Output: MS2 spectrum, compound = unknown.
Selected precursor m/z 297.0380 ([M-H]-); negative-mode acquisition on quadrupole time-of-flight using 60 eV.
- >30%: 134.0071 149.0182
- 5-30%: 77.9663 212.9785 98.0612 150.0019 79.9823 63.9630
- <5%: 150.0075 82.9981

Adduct [M-H]- -> M = 297.0380 + 1.0073 = 298.0453 Da
Filtering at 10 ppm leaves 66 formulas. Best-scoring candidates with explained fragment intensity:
C12H14N2O3S2 +2.3 ppm, 100%
C7H9F3N6O2S -2.4 ppm, 100%
C9H12F2N2O5S +6.0 ppm, 100%
Tie-break: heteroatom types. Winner C12H14N2O3S2 (+2.3 ppm, RDBE 7); runner-up C7H9F3N6O2S needs more element kinds.
Breaking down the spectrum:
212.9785 C7H5N2O2S2-, loss of C5H8O
134.0071 C7H4NS-, loss of C5H9NO3S
98.0612 C5H8NO-, loss of C7H5NO2S2
79.9823 H2NO2S-, loss of C12H11NOS
77.9663 NO2S-, loss of C12H13NOS
With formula C12H14N2O3S2, the structure that explains the spectrum is O=S(=O)(NC1CCCC1O)c1cnc2ccsc2c1.
